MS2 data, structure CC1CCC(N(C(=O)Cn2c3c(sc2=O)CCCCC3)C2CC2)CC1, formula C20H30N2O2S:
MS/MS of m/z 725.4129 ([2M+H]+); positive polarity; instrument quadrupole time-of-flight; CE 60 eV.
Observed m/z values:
STRONG: 182.064,210.059
MEDIUM: 154.069,154.159
Collision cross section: 271.4
